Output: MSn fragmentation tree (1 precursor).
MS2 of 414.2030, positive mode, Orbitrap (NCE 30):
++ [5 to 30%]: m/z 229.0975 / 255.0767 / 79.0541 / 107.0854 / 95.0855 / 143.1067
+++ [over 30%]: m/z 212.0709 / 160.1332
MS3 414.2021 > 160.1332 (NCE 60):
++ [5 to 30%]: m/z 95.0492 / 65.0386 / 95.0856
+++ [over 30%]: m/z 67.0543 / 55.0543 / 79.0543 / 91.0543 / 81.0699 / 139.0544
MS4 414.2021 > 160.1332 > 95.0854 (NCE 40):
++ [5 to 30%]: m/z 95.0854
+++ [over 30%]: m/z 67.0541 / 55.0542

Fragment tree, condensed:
C22H28N3O5+ -(C14H10N2O3)-> C8H18NO2+ -(CH7NO2)-> C7H11+
- Ion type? [M+H]+
- Elemental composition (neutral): C22H27N3O5
- Predicted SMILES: NC(=O)c1ccccc1Oc1ccc(NC(=O)NC(CCO)C2CCOCC2)cc1
